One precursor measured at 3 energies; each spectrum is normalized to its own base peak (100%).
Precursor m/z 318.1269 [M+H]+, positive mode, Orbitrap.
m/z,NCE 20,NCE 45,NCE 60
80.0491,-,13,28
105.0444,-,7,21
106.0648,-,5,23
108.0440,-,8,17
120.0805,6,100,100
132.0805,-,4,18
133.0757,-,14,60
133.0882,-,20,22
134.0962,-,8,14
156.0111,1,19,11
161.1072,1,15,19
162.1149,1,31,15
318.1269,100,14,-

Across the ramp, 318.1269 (C16H20N3O2S+) is the base peak at the low end and 120.0805 (C8H10N+) at the high end.
Formula: C16H19N3O2S. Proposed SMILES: Nc1ccc(S(=O)(=O)N2CCCCC2c2cccnc2)cc1.
